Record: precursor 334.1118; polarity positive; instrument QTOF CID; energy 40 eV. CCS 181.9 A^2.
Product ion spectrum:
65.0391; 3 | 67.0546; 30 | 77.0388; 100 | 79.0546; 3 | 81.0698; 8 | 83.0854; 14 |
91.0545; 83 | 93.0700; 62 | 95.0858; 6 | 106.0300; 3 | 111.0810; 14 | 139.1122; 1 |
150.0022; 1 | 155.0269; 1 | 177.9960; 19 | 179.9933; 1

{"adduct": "[M+H]+", "fragments": "177.9960 C8H4NO2S+, 111.0810 C7H11O+, 93.0700 C7H9+, 91.0545 C7H7+, 83.0854 C6H11+, 81.0698 C6H9+, 77.0388 C6H5+, 67.0546 C5H7+", "formula": "C17H19NO4S", "rdbe": "9", "groups": "ester, furan, thiazole", "smiles": "CCOC1CC(OC(=O)c2csc(-c3ccco3)n2)C12CCC2"}
